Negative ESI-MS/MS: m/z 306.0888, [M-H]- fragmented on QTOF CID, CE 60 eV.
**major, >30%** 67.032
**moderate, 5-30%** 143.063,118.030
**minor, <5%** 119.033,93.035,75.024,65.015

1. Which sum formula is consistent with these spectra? C17H13N3O3
2. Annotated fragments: 143.063 C9H7N2-, 118.030 C7H4NO-, 75.024 C6H3-, 67.032 C3H3N2-
3. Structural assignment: c1cc(C(=O)O)ccc1NC(=O)c1cccc(-n2cccn2)c1
